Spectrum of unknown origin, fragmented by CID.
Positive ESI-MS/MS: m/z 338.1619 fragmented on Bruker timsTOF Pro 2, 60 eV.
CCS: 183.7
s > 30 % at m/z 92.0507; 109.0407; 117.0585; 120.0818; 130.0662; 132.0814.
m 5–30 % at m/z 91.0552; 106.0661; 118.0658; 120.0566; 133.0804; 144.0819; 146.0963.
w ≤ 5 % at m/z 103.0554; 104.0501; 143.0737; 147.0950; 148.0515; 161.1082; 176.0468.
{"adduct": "[M+H]+", "formula": "C18H19N5O2", "smiles": "Cn1ccc(-c2cc(C(=O)N3CCC(c4cccnc4)CC3)no2)n1"}
